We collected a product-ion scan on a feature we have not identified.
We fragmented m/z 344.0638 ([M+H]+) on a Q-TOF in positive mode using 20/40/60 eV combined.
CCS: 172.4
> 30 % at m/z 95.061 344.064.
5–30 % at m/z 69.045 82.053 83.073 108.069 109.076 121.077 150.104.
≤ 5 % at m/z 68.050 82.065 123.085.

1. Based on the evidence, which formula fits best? C14H15ClFN3O2S
2. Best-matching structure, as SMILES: O=S(=O)(c1cc(Cl)ccc1F)N1CCCC(c2ncc[nH]2)C1
